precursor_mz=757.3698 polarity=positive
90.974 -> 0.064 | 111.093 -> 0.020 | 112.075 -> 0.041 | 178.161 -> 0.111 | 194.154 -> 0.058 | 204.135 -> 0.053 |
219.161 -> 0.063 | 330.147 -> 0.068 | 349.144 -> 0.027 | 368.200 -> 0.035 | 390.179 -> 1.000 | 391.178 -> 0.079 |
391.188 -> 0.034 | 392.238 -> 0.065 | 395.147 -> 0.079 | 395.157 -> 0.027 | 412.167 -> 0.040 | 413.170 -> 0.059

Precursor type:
[2M+Na]+
What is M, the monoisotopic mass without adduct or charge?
367.1896
Molecular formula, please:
C21H25N3O3
Name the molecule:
1-cyclohexyl-2,5-dimethyl-N-(3-oxo-3,4-dihydro-2H-1,4-benzoxazin-6-yl)-1H-pyrrole-3-carboxamide
Best-matching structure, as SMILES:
Cc1cc(C(=O)Nc2ccc3c(c2)NC(=O)CO3)c(C)n1C1CCCCC1
Which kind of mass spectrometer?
Bruker timsTOF Pro 2
Collision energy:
60 eV
Collision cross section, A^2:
285.1
